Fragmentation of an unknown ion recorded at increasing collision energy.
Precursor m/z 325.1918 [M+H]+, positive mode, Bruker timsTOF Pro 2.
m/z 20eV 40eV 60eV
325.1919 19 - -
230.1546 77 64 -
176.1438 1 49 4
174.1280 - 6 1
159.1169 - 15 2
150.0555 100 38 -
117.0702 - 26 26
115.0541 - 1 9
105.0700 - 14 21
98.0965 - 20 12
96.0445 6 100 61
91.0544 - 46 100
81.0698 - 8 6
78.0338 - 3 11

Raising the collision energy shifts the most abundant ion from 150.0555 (C8H8NO2+) to 91.0544 (C7H7+).
fragments: 230.1546 C15H20NO+, 176.1438 C12H18N+, 159.1169 C12H15+, 150.0555 C8H8NO2+, 117.0702 C9H9+, 105.0700 C8H9+, 98.0965 C6H12N+, 96.0445 C5H6NO+
formula: C20H24N2O2
smiles: c1cccc(C2(C)CCCN(C(=O)CCn3ccccc3=O)C2)c1
